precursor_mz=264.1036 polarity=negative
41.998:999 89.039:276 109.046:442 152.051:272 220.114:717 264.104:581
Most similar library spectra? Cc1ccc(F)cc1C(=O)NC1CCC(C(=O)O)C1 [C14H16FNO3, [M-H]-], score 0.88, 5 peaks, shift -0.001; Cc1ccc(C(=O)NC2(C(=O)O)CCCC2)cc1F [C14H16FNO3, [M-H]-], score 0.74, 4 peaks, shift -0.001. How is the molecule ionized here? [M-H]-. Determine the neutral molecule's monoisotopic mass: 265.1114. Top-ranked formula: C14H16FNO3. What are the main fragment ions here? 220.114 C13H15FNO-, 152.051 C8H7FNO-, 109.046 C7H6F-, 89.039 C7H5-, 41.998 CNO-. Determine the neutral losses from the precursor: CO2 (carbon dioxide) to 220.114. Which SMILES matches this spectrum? Cc1ccc(C(=O)N2CCC(C)(C(=O)O)C2)cc1F. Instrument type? Orbitrap ID-X, MSn scans merged into one pseudo-MS2. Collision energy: NCE 20/30/40/60 merged.
